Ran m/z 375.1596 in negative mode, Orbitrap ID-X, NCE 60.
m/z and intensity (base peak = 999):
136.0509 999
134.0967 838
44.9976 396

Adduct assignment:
[M+Cl]-
What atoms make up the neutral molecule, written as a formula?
C19H24N4O2
What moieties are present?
amide, benzene ring, piperidine
Putative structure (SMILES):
O=c1cc(N2CCCC(C(=O)Nc3cccc(C(C)C)c3)C2)cn[nH]1
Name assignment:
1-(6-OXO-1,6-DIHYDROPYRIDAZIN-4-YL)-N-[3-(PROPAN-2-YL)PHENYL]PIPERIDINE-3-CARBOXAMIDE
